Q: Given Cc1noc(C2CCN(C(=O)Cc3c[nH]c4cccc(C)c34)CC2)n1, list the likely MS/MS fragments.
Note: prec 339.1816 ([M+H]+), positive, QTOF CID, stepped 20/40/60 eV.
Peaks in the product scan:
mz 339.182 | rel 25 / mz 172.076 | rel 14 / mz 168.113 | rel 29 / mz 144.081 | rel 100 / mz 143.073 | rel 6 / mz 142.065 | rel 2 / mz 115.055 | rel 3 / mz 112.076 | rel 2 / mz 84.081 | rel 3
Collision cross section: 185.2
